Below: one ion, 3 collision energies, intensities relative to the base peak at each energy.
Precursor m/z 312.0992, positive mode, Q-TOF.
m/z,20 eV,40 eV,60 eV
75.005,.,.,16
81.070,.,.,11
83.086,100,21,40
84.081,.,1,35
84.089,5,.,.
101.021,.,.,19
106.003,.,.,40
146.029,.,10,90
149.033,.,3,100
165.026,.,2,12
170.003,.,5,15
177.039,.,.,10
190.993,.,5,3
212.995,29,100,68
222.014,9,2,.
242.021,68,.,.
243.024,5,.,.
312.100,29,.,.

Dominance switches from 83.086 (C6H11+) to 149.033 (C5H4F3N2+) across the collision energy range.
{"adduct": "[M+H]+", "fragments": "242.021 C6H7F3N3O2S+; 212.995 C5H4F3N2O2S+; 149.033 C5H4F3N2+; 84.081 C5H10N+; 83.086 C6H11+; 81.070 C6H9+", "formula": "C11H16F3N3O2S", "name": "4-[(2,2-dimethylpyrrolidin-1-yl)sulfonyl]-1-methyl-3-(trifluoromethyl)-1H-pyrazole", "smiles": "Cn1cc(S(=O)(=O)N2CCCC2(C)C)c(C(F)(F)F)n1"}
